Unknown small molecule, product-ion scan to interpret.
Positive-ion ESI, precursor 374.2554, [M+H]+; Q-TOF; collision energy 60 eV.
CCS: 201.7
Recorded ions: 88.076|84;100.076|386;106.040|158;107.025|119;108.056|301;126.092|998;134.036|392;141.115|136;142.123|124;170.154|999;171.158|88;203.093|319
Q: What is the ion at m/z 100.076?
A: C5H10NO+
Q: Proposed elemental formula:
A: C20H31N5O2
Q: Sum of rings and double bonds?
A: 8
Q: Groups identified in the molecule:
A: amide; tertiary amine; pyridine; morpholine
Q: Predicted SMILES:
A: CCC(CC)C(C(=O)Nc1ccc2nnc(C(C)C)n2c1)N1CCOCC1
